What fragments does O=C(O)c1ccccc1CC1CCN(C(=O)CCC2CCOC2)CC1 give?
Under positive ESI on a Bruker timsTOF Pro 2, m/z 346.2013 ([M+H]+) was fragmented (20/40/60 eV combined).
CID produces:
MAJOR (>30%): m/z 220.134, 346.202
MODERATE (5-30%): m/z 81.069, 83.049, 129.070, 135.044, 155.085, 157.102, 184.113, 202.123
MINOR (<5%): m/z 115.055, 117.070, 131.085, 142.078, 167.086, 185.096
Ion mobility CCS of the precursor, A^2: 186.4
